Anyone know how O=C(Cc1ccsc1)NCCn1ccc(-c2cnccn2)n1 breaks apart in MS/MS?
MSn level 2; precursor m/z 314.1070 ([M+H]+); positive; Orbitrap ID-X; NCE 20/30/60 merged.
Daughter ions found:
314.107 13
190.109 7
173.082 2
168.048 100
147.066 5
124.021 5
97.010 68
44.049 11
